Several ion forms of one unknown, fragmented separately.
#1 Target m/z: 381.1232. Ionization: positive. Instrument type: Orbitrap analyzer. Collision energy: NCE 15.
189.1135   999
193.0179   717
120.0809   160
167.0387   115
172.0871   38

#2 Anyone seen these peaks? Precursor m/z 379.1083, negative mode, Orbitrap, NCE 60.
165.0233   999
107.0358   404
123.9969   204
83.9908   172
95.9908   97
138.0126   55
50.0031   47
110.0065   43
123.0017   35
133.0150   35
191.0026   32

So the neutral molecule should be 380.1159 from 381.1232 as [M+H]+; 380.1156 from 379.1083 as [M-H]-.
- Based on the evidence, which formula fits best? C17H16N8OS
- Major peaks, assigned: from the [M+H]+ precursor, 193.0179 C7H5N4OS+, 189.1135 C10H13N4+, 172.0871 C10H10N3+, 167.0387 C6H7N4S+, 120.0809 C8H10N+
- Best-matching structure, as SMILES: c1ncnn1Cc1ccccc1CNC(=O)Nc1cn[nH]c1-c1nccs1
